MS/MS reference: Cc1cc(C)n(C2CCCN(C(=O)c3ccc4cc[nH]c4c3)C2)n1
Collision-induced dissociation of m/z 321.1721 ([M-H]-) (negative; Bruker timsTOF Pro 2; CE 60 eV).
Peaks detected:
mass <- c(225.103, 197.074, 185.072, 171.056, 144.047, 141.045, 115.043, 114.035, 95.062)
intensity <- c(9, 5, 4, 19, 4, 6, 100, 22, 57)
ann <- c("C14H13N2O-", NA, "C11H9N2O-", "C10H7N2O-", "C9H6NO-", "C9H5N2-", "C8H5N-", "C8H4N-", "C5H7N2-")
